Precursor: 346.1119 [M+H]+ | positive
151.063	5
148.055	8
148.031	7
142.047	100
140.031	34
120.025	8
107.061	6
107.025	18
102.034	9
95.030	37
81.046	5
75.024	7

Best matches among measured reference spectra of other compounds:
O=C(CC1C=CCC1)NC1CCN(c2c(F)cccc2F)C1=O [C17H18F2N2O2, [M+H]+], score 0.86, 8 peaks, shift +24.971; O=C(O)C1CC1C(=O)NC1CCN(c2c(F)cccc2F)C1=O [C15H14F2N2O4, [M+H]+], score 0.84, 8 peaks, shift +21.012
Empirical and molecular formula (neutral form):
C16H13F2N5O2
Can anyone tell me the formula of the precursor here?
C16H14F2N5O2+
What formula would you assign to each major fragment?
148.055 C9H7FN+, 142.047 C7H6F2N+, 140.031 C7H4F2N+, 102.034 C7H4N+
Rings/DBs:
12
What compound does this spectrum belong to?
1-(2,6-difluorophenyl)-3-({3-methyl-[1,2]oxazolo[5,4-d]pyrimidin-4-yl}amino)pyrrolidin-2-one
Structural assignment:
Cc1noc2ncnc(NC3CCN(c4c(F)cccc4F)C3=O)c12
Instrument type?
Bruker timsTOF Pro 2
CE:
60 eV
CCS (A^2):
177.2
